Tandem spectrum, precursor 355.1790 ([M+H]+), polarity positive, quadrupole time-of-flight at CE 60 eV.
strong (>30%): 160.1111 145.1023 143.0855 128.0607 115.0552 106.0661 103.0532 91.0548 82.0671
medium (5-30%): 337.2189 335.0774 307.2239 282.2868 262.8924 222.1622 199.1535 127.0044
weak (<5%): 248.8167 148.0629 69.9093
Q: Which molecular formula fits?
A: C19H22N4O3
Q: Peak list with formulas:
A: 145.1023 C11H13+, 103.0532 C8H7+, 91.0548 C7H7+
Q: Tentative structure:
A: Cn1cc(NC(=O)C(c2ccccc2)N2CCCCC2=O)cc1C(N)=O
